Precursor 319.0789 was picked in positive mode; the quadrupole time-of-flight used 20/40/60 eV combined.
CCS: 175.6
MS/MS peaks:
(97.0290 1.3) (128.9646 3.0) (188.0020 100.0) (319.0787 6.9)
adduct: [M+H]+
formula: C12H18N2O4S2
precursor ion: C12H19N2O4S2+
fragments: 188.0020 C6H6NO4S+; 128.9646 C4HO3S+
rdbe: 5
smiles: CCC1CN(C(=O)c2cc(S(N)(=O)=O)oc2C)CCS1
